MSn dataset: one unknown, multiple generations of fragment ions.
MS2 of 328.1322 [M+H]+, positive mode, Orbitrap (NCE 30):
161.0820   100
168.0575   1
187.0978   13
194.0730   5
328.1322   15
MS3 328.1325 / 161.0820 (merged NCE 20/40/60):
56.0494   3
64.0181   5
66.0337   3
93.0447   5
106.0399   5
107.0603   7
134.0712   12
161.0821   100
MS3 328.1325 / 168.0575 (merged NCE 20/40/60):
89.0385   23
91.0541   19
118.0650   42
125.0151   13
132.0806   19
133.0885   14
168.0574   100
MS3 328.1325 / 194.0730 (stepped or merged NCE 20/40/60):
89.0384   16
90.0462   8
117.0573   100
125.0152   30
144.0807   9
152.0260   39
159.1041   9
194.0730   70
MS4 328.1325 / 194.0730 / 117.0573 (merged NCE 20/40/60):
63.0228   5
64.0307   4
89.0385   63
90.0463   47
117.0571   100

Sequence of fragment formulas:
C17H19ClN5+, minus C9H10ClN gives C8H9N4+
C17H19ClN5+, minus C8H8N4 gives C9H11ClN+
C17H19ClN5+, minus C6H6N4 gives C11H13ClN+, minus C3H6Cl gives C8H7N+
FORMULA	C17H18ClN5
SMILES	Clc1ccc(C)c(N2CCN(c3nccn4nccc34)CC2)c1
